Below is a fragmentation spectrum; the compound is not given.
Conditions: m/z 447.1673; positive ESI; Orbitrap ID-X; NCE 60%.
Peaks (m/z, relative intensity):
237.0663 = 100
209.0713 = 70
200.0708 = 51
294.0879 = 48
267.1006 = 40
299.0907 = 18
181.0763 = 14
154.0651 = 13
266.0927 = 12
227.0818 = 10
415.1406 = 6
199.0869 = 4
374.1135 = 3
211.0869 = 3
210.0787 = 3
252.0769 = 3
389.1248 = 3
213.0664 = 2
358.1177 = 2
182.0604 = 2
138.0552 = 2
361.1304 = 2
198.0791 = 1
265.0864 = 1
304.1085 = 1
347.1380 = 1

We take [M+H]+, so the intact neutral weighs 447.1673 - 1.0073 = 446.1600 Da.
Against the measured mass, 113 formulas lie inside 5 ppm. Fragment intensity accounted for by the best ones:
C21H23FN4O6 -0.3 ppm, 96%
C17H22N10O3S +0.7 ppm, 98%
C24H22N4O5 +2.2 ppm, 99%
Scoring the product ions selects C24H22N4O5 (mass error +2.2 ppm, RDBE 16).
Which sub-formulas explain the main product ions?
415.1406 C23H19N4O4+, loss of methanol (CH4O)
294.0879 C16H12N3O3+, loss of C8H11NO2
266.0927 C15H12N3O2+, loss of C9H11NO3
237.0663 C14H9N2O2+, loss of C10H14N2O3
This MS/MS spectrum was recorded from c1(-n2c(=O)n(C)c(=O)c3cc(C(=O)Nc4ccc(OC)cc4OC)cnc32)ccc(C)cc1, which has the formula C24H22N4O5.
